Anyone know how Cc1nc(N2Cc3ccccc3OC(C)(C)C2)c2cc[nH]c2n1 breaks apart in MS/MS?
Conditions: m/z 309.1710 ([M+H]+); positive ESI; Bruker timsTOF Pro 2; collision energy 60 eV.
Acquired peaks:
**large (30-100%)** 81.046,107.050,108.056,132.057,170.072,171.080,203.130
**medium (5-30%)** 145.077,146.074,147.079,149.083
